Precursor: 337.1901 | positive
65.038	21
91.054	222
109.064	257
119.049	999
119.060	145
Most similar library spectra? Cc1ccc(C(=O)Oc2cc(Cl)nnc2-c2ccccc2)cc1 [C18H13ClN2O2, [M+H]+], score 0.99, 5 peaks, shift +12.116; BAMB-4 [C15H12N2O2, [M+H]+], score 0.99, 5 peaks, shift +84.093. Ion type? [M+H]+. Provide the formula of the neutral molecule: C21H24N2O2. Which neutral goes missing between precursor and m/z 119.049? C13H18N2O. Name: 1,4-Bis(3-methylbenzoyl)-1,4-diazepane. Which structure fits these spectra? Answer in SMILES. Cc1cccc(C(=O)N2CCCN(C(=O)c3cccc(C)c3)CC2)c1. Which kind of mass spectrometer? Orbitrap ID-X. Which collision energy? 60% (normalized).
